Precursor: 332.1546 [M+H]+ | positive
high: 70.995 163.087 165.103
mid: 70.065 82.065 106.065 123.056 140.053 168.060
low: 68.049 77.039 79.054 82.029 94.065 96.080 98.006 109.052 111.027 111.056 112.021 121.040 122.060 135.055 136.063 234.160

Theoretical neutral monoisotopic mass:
331.1467
Which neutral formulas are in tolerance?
C11H25NO10 (-1.6 ppm), C16H21N5OS (+1.9 ppm), C10H21ClF3N7 (-7.8 ppm); 42 CHNOPSFCl formulas within 10 ppm
Which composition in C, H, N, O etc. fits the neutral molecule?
C16H21N5OS
Which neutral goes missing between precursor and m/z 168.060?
C9H12N2O
Telltale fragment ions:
70.065 = pyrrolinium (proline/pyrrolidine immonium)
Annotation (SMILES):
n1nscc1CN1CCC(Oc2cccnc2N2CCCC2)C1
Identify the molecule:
2-(pyrrolidin-1-yl)-3-({1-[(1,2,3-thiadiazol-4-yl)methyl]pyrrolidin-3-yl}oxy)pyridine
Instrument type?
Bruker timsTOF Pro 2
Which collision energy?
40 eV
CCS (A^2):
167.9
